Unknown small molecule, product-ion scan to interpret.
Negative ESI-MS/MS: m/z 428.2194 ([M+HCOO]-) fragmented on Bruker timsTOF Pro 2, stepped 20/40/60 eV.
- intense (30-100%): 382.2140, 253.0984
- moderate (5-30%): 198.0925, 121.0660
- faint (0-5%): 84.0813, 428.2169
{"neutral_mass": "383.2209", "precursor_ion": "C23H30N3O5-", "fragments": "382.2140 C22H28N3O3-; 253.0984 C15H13N2O2-; 198.0925 C13H12NO-; 121.0660 C8H9O-", "neutral_losses": "CH2O2 (formic acid from the adduct) to 382.2140", "formula": "C22H29N3O3", "rdbe": "10", "groups": "urea; benzene ring; pyridine", "name": "rac-(2R,7S)-N-{[2-(2,3-dimethylphenoxy)pyridin-4-yl]methyl}-2,7-dimethyl-1,4-oxazepane-4-carboxamide", "smiles": "Cc1cccc(Oc2cc(CNC(=O)N3CCC(C)OC(C)C3)ccn2)c1C"}
